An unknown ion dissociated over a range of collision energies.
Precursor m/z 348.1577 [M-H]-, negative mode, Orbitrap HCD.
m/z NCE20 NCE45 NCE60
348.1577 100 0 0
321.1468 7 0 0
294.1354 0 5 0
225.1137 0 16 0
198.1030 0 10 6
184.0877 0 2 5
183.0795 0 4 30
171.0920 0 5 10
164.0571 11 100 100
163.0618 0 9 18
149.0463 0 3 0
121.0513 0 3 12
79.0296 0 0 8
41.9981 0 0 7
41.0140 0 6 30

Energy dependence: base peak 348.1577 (C18H18N7O-) at low CE -> 164.0571 (C6H6N5O-) at high CE.
fragments: 198.1030 C12H12N3-, 183.0795 C11H9N3-, 171.0920 C11H11N2-, 164.0571 C6H6N5O-, 121.0513 C5H5N4-
formula: C18H19N7O
smiles: Cc1ccc(C)c(-n2ncc(Nc3nc4c(cnn4C)c(=O)[nH]3)c2C)c1
